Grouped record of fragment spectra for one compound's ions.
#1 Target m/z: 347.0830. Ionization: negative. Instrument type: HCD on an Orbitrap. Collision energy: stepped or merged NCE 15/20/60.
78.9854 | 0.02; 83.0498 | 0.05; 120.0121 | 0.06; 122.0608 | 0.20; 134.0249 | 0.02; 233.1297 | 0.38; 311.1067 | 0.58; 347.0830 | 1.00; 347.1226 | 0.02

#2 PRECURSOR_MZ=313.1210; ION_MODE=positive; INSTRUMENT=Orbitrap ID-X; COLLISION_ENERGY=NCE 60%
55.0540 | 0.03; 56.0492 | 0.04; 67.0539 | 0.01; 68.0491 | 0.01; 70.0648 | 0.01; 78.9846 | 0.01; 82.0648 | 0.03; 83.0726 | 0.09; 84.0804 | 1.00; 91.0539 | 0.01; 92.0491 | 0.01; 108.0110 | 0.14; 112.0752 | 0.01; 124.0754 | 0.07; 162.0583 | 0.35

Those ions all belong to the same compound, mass 312.1136 from 347.0830 as [M+Cl]-, 312.1137 from 313.1210 as [M+H]+.
- Provide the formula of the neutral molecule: C14H20N2O4S
- MS2 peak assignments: from the [M+Cl]- precursor, 311.1067 C14H19N2O4S-, 233.1297 C13H17N2O2-, 122.0608 C7H8NO-, 120.0121 C3H6NO2S-, 83.0498 C5H7O-
- SMILES: COc1ccccc1NC(=O)C1CCCN(S(C)(=O)=O)C1
